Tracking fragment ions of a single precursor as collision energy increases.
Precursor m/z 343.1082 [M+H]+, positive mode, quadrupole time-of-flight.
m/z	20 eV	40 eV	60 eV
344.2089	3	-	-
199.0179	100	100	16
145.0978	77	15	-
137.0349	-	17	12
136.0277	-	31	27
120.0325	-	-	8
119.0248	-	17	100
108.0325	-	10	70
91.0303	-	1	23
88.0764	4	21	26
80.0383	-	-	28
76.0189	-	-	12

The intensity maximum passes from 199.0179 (C7H7N2O3S+) at low energy to 119.0248 (C6H3N2O+) at high energy.
Note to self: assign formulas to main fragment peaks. 199.0179 C7H7N2O3S+, 145.0978 C6H13N2O2+, 137.0349 C6H5N2O2+, 136.0277 C6H4N2O2+, 119.0248 C6H3N2O+, 108.0325 C5H4N2O+, 91.0303 C5H3N2+, 88.0764 C4H10NO+. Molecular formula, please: C13H18N4O5S. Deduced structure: CS(=O)(=O)c1ccc(NC(=O)NCC(=O)N2CCOCC2)cn1.
